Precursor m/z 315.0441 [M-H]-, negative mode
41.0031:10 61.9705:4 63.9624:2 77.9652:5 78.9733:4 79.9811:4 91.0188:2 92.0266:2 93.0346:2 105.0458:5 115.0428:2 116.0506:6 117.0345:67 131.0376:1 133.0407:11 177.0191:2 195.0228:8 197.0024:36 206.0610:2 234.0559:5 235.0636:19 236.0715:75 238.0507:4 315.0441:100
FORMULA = C15H12N2O4S
PRECURSOR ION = C15H11N2O4S-
SMILES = NS(=O)(=O)c1ccc(Nc2cc(=O)oc3ccccc23)cc1
NAME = 4-[(2-oxochromen-4-yl)amino]benzenesulfonamide
INSTRUMENT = Orbitrap ID-X, MSn scans merged into one pseudo-MS2
COLLISION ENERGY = stepped or merged NCE 20/40/45/60
